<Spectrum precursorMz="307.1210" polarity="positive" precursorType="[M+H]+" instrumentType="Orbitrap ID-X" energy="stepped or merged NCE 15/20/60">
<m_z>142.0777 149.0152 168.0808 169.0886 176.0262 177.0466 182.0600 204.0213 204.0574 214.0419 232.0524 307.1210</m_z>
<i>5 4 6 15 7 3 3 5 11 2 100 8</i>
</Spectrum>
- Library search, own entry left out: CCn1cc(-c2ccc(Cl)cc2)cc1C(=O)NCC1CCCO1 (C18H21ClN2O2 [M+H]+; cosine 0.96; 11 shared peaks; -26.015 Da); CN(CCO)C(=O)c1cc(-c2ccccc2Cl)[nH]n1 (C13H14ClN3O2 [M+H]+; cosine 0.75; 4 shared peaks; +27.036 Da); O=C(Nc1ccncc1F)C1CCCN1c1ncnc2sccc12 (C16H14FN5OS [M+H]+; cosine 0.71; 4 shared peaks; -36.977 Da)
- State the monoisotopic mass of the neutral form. 306.1135
- Candidate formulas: C16H19ClN2O2 (+0.7 ppm), C11H22ClF3N2S (-2.3 ppm), C13H20ClFN2O3 (-3.0 ppm), C14H23FO2S2 (+4.5 ppm); 22 CHNOPSFCl formulas within 5 ppm
- Molecular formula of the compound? C16H19ClN2O2
- Molecular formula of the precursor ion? C16H20ClN2O2+
- Which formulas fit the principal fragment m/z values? 232.0524 C13H11ClNO+, 204.0574 C12H11ClN+, 176.0262 C10H7ClN+, 169.0886 C12H11N+, 168.0808 C12H10N+
- Which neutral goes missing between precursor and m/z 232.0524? C3H9NO
- Compound: 4-(4-chlorophenyl)-1-ethyl-N-(2-methoxyethyl)-1H-pyrrole-2-carboxamide
- Proposed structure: Clc1ccc(-c2cc(C(=O)NCCOC)n(CC)c2)cc1
